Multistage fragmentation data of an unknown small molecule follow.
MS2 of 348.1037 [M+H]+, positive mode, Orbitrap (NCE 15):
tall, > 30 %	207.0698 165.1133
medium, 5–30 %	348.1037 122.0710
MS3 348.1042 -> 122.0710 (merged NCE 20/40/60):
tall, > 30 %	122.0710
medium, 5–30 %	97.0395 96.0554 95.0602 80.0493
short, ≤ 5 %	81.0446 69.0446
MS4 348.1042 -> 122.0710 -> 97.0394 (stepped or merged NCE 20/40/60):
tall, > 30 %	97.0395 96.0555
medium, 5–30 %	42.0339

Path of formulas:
C16H19ClN5S+ -(C10H11ClN2S)-> C6H8N3+
What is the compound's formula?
C16H18ClN5S
Enter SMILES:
Cc1cc(Cl)ccc1NC(=S)N1CCN(c2ncccn2)CC1
Which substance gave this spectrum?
N-(4-chloro-2-methylphenyl)-4-(2-pyrimidinyl)-1-piperazinecarbothioamide
